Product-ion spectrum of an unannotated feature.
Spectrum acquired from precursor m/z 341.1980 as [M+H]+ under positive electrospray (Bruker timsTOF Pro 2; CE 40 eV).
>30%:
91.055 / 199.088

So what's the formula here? C19H24N4O2
SMILES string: N(C(=O)c1cnn(Cc2ccccc2)c1C)C1CCC(=O)NC1(C)C
What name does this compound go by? 1-benzyl-N-(2,2-dimethyl-6-oxopiperidin-3-yl)-5-methyl-1H-pyrazole-4-carboxamide
